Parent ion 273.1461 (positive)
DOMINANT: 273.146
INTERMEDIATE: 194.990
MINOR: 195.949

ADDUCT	[M+Na]+
FORMULA	C15H22O3
INSTRUMENT	Orbitrap ID-X
COLLISION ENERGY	NCE 20
